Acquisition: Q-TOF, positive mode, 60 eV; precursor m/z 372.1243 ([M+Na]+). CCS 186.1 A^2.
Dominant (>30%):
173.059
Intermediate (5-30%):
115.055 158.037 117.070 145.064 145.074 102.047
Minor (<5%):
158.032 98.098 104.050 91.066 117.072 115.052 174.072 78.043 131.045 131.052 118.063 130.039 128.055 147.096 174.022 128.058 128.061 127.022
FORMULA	C18H23NO4S
FRAGMENTS	173.059 C11H9O2+; 158.037 C5H11NaO2S+; 117.070 C9H9+
SMILES	CCc1oc2ccccc2c1C(=O)N(C)C1CCCC1S(C)(=O)=O
NAME	2-ethyl-N-(2-methanesulfonylcyclopentyl)-N-methyl-1-benzofuran-3-carboxamide
